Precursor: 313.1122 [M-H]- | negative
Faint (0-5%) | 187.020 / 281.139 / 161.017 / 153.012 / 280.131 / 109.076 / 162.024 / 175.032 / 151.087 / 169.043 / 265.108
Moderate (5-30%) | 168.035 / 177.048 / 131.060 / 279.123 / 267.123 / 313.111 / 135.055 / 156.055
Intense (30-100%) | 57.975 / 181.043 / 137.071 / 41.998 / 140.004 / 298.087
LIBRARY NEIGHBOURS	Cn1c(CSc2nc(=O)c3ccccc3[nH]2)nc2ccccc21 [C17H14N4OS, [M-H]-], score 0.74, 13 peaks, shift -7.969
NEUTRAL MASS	314.1201
CANDIDATE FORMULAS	C14H20FN2O3P (-0.3 ppm), C16H18N4OS (-2.1 ppm), C12H21ClF2N2O3 (-4.5 ppm); 21 CHNOPSFCl formulas within 5 ppm
FORMULA	C16H18N4OS
FRAGMENTS	298.087 C15H14N4OS-, 181.043 C8H9N2OS-, 140.004 C5H4N2OS-, 137.071 C7H9N2O-, 41.998 CNO-
NEUTRAL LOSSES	CH3 (a methyl radical) to 298.087
DIAGNOSTIC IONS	41.998 = cyanate
SMILES	CCCc1cc(=O)nc(SCc2nc3ccccc3n2C)[nH]1
INSTRUMENT	Orbitrap ID-X
COLLISION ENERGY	NCE 45%
